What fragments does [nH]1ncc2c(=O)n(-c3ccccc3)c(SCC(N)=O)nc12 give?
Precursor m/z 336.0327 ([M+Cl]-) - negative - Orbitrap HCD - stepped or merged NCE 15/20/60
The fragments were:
**> 30 %** 211.061,300.056
**5–30 %** 90.001,107.036,133.015,168.056,226.072
**≤ 5 %** 117.045
